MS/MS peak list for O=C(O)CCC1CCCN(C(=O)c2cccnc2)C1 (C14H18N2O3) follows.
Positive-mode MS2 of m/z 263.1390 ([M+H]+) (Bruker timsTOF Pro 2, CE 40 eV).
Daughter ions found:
78.0340 43
80.0496 26
94.0654 4
95.0855 4
96.0810 20
106.0290 73
108.0446 100
110.0965 4
138.0915 4
156.1020 12
CCS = 158.4
